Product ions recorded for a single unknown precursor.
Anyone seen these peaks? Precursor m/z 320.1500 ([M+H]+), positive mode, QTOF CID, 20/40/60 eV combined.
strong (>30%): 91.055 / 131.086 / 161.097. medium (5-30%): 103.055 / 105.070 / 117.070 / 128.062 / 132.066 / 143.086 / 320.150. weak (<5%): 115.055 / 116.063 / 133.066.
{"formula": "C17H21NO5", "smiles": "O=C(O)C1CN(C(=O)C2(c3ccccc3)CCOCC2)CCO1"}
